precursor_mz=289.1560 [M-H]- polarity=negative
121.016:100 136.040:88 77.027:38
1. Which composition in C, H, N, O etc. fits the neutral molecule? C16H22N2O3
2. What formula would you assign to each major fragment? 136.040 C7H6NO2-; 121.016 C6H3NO2-; 77.027 C5H3N-
3. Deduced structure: COC(=O)c1cncc(C(=O)NCC2C(C)(C)C2(C)C)c1
4. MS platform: Bruker timsTOF Pro 2
5. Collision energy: 40 eV
6. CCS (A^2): 179.5
